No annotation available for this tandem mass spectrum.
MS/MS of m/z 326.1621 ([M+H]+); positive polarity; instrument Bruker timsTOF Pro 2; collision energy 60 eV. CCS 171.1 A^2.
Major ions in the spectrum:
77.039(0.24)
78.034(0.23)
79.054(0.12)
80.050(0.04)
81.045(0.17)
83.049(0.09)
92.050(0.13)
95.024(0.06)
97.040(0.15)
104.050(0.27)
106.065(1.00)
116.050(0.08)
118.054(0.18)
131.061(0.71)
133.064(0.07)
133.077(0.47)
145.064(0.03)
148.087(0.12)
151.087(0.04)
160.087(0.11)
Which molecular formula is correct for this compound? C17H19N5O2. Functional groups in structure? pyridine, imidazole. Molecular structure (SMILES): CCc1cccnc1-c1noc(C2OCCC2Cn2ccnc2)n1.
